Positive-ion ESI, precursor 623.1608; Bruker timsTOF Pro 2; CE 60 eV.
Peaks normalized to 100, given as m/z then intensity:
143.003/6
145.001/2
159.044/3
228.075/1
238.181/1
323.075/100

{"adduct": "[2M+Na]+", "neutral_mass": "300.0856", "formula": "C12H14F2N4OS"}
